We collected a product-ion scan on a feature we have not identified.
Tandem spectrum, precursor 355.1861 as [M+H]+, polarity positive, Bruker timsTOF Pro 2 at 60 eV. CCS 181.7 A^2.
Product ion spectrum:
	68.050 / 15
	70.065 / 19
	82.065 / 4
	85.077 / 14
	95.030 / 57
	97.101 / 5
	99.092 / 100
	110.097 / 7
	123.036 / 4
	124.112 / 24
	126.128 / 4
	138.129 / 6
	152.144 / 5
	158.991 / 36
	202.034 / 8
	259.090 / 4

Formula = C18H27FN2O2S
Smiles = CC1(C)CCC(N2CCCN(S(=O)(=O)c3ccc(F)cc3)CC2)C1
